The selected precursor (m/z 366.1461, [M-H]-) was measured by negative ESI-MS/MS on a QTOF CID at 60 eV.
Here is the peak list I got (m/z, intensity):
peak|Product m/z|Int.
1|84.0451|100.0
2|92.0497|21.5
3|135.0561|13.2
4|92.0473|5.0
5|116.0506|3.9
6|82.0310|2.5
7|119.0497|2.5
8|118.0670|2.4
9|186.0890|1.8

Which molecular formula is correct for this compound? C20H21N3O4. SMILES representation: c1(C)ncc(C(=O)O)cc1C(=O)NCc1ccc(CN2CCCC2=O)cc1.
